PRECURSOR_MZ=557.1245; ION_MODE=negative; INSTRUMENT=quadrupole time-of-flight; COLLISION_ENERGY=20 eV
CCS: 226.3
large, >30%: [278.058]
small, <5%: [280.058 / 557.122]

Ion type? [2M-H]-
Give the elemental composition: C14H14ClNO3
Major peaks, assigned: 278.058 C14H13ClNO3-
